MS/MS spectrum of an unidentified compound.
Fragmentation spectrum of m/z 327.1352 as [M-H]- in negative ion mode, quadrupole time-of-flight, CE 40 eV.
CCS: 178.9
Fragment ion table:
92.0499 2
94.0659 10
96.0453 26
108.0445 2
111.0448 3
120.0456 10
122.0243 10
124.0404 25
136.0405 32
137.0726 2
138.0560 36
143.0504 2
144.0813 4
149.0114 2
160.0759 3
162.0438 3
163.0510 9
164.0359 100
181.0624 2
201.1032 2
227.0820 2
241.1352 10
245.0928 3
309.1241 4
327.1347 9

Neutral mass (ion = [M-H]-): 327.1352 + 1.0073 = 328.1425 Da.
Within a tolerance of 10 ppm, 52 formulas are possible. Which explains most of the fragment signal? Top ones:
C18H20N2O4 +0.5 ppm, 100%
C11H20N8O2S -1.6 ppm, 100%
C15H21FN2O5 -3.0 ppm, 99%
C12H21N6O3P +3.7 ppm, 100%
C11H17FN8O3 +5.2 ppm, 100%
Candidate C18H20N2O4 preferred (+0.5 ppm, RDBE 10); candidates such as C11H20N8O2S achieve the same coverage only with more heteroatom kinds.
Fragment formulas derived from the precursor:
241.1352 C15H17N2O-, loss of C3H2O3
164.0359 C8H6NO3-, loss of C10H13NO
138.0560 C7H8NO2-, loss of C11H11NO2
136.0405 C7H6NO2-, loss of C11H13NO2
124.0404 C6H6NO2-, loss of C12H13NO2
122.0243 C6H4NO2-, loss of C12H15NO2
120.0456 C7H6NO-, loss of C11H13NO3
96.0453 C5H6NO-, loss of C13H13NO3
94.0659 C6H8N-, loss of C12H11NO4
Substructures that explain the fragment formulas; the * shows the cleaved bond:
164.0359 *C(=O)Cn1c(C)cc(O)cc1=O
138.0560 *Cn1c(C)cc(O)cc1=O
136.0405 *Cn1c(C)cc(O)cc1=O
124.0404 *n1c(C)cc(O)cc1=O
Confirmed: Cc1cc(O)cc(=O)n1CC(=O)NC1c2ccccc2CCC1O (C18H20N2O4).
